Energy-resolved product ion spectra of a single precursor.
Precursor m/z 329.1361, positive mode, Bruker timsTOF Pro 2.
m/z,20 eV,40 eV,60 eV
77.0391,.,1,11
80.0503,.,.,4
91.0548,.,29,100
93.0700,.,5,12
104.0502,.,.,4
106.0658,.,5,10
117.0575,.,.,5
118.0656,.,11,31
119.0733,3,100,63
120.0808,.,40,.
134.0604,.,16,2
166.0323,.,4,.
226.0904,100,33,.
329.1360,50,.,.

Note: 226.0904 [C11H16NO2S+] is the top peak at low CE, replaced by 91.0548 [C7H7+] once the energy is high.
1. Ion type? [M+H]+
2. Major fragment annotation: 226.0904 C11H16NO2S+, 120.0808 C8H10N+, 119.0733 C8H9N+, 118.0656 C8H8N+, 93.0700 C7H9+, 91.0548 C7H7+, 77.0391 C6H5+
3. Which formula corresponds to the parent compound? C15H24N2O2S2
4. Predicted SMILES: CCCS(=O)(=O)Nc1cc(CN2CCSCC2)ccc1C
5. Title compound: N-{2-methyl-5-[(thiomorpholin-4-yl)methyl]phenyl}propane-1-sulfonamide
